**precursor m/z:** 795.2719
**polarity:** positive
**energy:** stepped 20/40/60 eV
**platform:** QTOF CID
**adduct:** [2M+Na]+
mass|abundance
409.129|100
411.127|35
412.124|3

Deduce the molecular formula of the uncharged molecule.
C21H23ClN2O3
Q: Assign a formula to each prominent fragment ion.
409.129 C21H23ClN2NaO3+
